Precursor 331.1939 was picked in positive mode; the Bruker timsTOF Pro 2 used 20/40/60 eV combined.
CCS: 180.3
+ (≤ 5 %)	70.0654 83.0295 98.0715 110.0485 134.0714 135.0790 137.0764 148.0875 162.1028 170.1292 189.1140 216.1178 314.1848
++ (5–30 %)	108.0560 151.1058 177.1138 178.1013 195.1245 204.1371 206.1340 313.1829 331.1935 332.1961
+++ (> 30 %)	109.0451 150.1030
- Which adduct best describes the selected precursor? [M+H]+
- Provide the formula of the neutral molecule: C18H23FN4O
- Propose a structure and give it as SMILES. c1ccc(F)c(CC(C)NC2CCCN(c3ccn(C)n3)C2=O)c1
